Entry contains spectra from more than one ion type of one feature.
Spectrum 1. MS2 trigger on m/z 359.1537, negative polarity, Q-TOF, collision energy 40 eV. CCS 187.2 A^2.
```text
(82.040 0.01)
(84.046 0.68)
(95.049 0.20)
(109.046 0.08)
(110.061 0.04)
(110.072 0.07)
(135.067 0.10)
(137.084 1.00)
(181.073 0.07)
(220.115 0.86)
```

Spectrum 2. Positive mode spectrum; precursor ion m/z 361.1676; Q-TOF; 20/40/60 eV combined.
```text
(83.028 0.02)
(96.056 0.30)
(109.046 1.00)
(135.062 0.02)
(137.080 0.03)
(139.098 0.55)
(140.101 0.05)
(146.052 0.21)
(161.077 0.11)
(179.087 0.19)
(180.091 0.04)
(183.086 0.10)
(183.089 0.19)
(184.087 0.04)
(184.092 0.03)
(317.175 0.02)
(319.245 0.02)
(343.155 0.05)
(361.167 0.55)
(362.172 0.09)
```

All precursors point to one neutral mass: 360.1610 from 359.1537 as [M-H]-; 360.1603 from 361.1676 as [M+H]+.
FORMULA	C18H21FN4O3
FRAGMENTS	from the [M-H]- precursor, 220.115 C13H15FNO-, 137.084 C6H9N4-, 135.067 C6H7N4-, 95.049 C6H7O-, 84.046 C4H6NO-
SMILES	Cc1nnc2n1CC(C(=O)O)N(C(=O)CC(C)Cc1cccc(F)c1)C2
